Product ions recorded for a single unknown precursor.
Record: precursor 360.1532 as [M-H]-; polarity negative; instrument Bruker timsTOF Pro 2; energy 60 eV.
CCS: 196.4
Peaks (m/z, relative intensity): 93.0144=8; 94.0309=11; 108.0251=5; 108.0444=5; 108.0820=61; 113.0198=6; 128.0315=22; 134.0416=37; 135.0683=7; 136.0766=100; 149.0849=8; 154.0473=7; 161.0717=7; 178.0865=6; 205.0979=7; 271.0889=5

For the [M-H]- case the neutral comes to 360.1532 + 1.0073 = 361.1605 Da.
65 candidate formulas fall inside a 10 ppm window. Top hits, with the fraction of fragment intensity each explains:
C19H21F2N3O2 +0.8 ppm, 100%
C12H21F2N9S -1.1 ppm, 100%
C14H22ClF2N7 +3.2 ppm, 100%
C12H18F3N9O +5.1 ppm, 100%
Fragment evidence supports C19H21F2N3O2 and C12H21F2N9S equally; accepted formula C19H21F2N3O2 at +0.8 ppm with RDBE 10.
Proposed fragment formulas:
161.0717 C9H9N2O-, loss of C10H11F2NO
154.0473 C8H6F2N-, loss of C11H14N2O2
149.0849 C9H11NO-, loss of C10H9F2N2O
136.0766 C8H10NO-, loss of C11H10F2N2O
135.0683 C8H9NO-, loss of C11H11F2N2O
134.0416 C8H5FN-, loss of C11H15FN2O2
128.0315 C6H4F2N-, loss of C13H16N2O2
108.0820 C7H10N-, loss of C12H10F2N2O2
93.0144 C6H2F-, loss of C13H18FN3O2
Matched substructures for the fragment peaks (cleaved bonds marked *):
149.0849 *C(=O)c1cc(*)nc(C(C)C)c1
136.0766 *c1cc(O)nc(C(C)C)c1
135.0683 *c1cc(O)nc(C(C)C)c1
128.0315 *N(*)c1cc(F)ccc1F
The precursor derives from 4-[4-(2,5-difluorophenyl)piperazine-1-carbonyl]-6-(propan-2-yl)pyridin-2-ol (C19H21F2N3O2), SMILES CC(C)c1cc(C(=O)N2CCN(c3cc(F)ccc3F)CC2)cc(O)n1.
